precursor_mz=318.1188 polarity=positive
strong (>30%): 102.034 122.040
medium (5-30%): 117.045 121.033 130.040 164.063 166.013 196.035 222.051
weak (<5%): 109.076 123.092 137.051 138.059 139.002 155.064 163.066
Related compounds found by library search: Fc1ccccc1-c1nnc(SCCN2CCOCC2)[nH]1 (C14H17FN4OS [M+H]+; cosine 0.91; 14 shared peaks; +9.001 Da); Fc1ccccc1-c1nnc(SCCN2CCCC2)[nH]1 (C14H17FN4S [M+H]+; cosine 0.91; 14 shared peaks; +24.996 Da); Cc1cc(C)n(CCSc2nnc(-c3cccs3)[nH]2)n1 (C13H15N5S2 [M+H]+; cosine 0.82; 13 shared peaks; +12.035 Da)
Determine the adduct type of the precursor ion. [M+H]+
What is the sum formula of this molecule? C15H16FN5S
Major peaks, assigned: 222.051 C10H9FN3S+; 196.035 C8H7FN3S+; 164.063 C8H7FN3+; 155.064 C7H11N2S+; 123.092 C7H11N2+; 109.076 C6H9N2+
Fragment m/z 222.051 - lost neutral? C5H8N2
Suggested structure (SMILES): Cc1cc(C)n(CCSc2nnc(-c3ccccc3F)[nH]2)n1
Instrument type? Bruker timsTOF Pro 2
Collision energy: 60 eV
CCS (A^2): 169.1
